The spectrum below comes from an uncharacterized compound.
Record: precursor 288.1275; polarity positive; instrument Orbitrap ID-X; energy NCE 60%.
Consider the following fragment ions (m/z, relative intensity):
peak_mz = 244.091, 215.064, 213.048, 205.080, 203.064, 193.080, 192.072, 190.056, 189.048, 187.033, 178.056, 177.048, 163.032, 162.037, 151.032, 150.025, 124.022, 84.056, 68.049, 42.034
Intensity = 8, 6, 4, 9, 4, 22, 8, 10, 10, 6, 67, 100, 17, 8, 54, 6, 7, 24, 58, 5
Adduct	[M+H]+
Formula	C14H17N5S
Rdbe	9
Smiles	CC(C)c1nc2ccc(NCc3cnnn3C)cc2s1
